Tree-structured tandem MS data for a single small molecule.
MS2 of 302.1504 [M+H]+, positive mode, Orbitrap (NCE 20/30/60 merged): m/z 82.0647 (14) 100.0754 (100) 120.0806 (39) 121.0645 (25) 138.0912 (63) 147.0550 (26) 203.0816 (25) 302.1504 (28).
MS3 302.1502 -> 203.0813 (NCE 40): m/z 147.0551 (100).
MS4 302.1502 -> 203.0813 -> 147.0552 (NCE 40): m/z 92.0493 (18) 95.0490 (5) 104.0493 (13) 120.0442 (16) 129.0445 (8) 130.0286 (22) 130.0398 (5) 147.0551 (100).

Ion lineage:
C16H20N3O3+ -(C5H9NO)-> C11H11N2O2+ -(C3H4O)-> C8H7N2O+
Question: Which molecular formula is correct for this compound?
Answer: C16H19N3O3
Question: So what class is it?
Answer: Organoheterocyclic compounds / Diazanaphthalenes
Question: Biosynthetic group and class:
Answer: Alkaloids > Anthranilic acid alkaloids > Quinazoline alkaloids
Question: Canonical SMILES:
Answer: O=C(CC1NCCCC1O)Cn1cnc2ccccc2c1=O
Question: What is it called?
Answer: Febrifugine
